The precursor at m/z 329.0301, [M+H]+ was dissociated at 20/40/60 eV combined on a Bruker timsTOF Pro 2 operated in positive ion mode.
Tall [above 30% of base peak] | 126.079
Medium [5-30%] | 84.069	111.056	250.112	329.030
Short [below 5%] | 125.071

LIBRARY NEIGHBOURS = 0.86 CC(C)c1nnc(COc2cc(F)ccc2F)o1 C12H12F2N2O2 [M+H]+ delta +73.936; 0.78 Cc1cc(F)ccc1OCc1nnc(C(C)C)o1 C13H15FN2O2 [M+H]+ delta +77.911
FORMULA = C13H14BrFN2O2
SMILES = Cc1cc(F)cc(Br)c1OCc1nnc(C(C)C)o1
NAME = 2-[(2-bromo-4-fluoro-6-methylphenoxy)methyl]-5-(propan-2-yl)-1,3,4-oxadiazole
